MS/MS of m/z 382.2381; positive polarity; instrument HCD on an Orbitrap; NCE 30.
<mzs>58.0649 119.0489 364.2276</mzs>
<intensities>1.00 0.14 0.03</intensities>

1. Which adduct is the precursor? [M+H]+
2. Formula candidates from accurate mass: C24H31NO3 (+1.1 ppm), C18H37Cl2N3O (-1.4 ppm), C14H29F2N7O3 (+2.2 ppm), C16H35N3O5S (+2.8 ppm), C19H40ClNS2 (+4.6 ppm); 18 CHNOPSFCl formulas within 5 ppm
3. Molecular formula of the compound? C24H31NO3
4. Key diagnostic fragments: 58.0649 = dimethyliminium
5. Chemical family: Phenylpropanoids and polyketides > Depsides and depsidones
6. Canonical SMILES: Cc1ccc(C(=O)Oc2ccc(C(CN(C)C)C3(O)CCCCC3)cc2)cc1
7. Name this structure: Ansofaxine
